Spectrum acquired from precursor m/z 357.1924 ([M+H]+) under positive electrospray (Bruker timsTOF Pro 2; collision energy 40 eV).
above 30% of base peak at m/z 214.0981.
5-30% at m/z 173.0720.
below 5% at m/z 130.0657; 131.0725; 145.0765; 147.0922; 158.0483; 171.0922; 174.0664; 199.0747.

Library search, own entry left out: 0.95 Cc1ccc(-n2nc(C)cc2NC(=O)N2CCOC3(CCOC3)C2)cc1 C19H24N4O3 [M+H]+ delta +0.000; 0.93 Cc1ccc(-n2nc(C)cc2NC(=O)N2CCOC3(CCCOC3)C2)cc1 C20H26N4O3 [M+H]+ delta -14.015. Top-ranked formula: C19H24N4O3. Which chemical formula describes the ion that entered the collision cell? C19H25N4O3+. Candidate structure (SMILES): Cn1cc(C2CN(C(=O)CCOCc3ccccc3)CC2C(N)=O)cn1.
